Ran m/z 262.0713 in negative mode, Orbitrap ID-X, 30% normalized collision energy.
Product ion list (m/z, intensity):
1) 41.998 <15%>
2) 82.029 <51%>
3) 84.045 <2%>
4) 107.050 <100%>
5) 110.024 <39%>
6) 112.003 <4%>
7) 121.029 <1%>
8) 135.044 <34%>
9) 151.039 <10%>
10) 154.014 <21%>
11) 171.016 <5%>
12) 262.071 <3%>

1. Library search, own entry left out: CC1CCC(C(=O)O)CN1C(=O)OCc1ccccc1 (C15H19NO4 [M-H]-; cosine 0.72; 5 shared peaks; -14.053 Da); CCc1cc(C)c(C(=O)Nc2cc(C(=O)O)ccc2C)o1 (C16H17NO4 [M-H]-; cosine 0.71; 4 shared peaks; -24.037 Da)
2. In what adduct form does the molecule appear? [M-H]-
3. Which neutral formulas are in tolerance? C8H14ClN5O3 (+0.2 ppm), C7H14N5O4P (+0.9 ppm), C13H13NO5 (-3.0 ppm), C9H9F4N5 (-3.2 ppm); 8 CHNOPSFCl formulas within 5 ppm
4. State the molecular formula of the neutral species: C13H13NO5
5. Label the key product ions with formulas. 171.016 C6H5NO5-, 154.014 C6H4NO4-, 135.044 C8H7O2-, 112.003 C4H2NO3-, 110.024 C5H4NO2-, 107.050 C7H7O-, 82.029 C4H4NO-, 41.998 CNO-
6. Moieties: carboxylic acid; imide; carbamate; benzene ring
7. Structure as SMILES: c1ccccc1COC(=O)N1C(=O)CCC1C(=O)O
